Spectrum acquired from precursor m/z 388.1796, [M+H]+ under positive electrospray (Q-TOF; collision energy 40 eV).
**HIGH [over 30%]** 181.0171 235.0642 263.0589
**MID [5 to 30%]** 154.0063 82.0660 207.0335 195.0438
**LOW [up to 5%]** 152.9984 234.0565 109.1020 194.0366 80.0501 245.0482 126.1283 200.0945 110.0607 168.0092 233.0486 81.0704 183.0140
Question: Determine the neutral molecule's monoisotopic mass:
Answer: 387.1714
Question: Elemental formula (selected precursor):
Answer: C21H27ClN3O2+
Question: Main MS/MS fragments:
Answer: 263.0589 C13H12ClN2O2+, 235.0642 C12H12ClN2O+, 181.0171 C8H6ClN2O+, 154.0063 C7H5ClNO+, 82.0660 C5H8N+
Question: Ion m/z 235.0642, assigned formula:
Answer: C12H12ClN2O+
Question: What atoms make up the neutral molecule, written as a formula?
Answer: C21H26ClN3O2
Question: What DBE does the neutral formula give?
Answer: 10
Question: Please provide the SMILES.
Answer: c1(N2CCC(C(=O)NCC(C3CC3)C3CC3)CC2)noc2ccc(Cl)cc12
